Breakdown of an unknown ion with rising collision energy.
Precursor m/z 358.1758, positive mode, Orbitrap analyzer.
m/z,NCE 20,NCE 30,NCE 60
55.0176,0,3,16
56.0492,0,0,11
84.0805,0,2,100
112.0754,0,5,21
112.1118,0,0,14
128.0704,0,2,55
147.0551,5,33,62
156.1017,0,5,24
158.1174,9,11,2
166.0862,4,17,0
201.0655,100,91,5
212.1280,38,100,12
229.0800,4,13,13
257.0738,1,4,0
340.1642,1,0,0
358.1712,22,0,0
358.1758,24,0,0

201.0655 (C11H9N2O2+) rules the low-energy spectrum, and 84.0805 (C5H10N+) rules the high-energy one.
adduct: [M+H]+
fragments: 212.1280 C11H18NO3+, 201.0655 C11H9N2O2+, 166.0862 C9H12NO2+, 158.1174 C8H16NO2+, 156.1017 C8H14NO2+, 147.0551 C8H7N2O+, 128.0704 C6H10NO2+, 112.1118 C7H14N+
formula: C19H23N3O4
smiles: CCOC(=O)C1CCCN(C(=O)CCn2cnc3ccccc3c2=O)C1
